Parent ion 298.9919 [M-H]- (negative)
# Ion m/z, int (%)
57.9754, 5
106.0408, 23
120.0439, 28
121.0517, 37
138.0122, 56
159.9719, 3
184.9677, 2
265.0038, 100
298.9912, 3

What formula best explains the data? C11H10Cl2N4S. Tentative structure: Cc1cc2n(n1)SC(Nc1cc(Cl)ccc1Cl)N2. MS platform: Orbitrap ID-X. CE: NCE 15/20/60 merged.
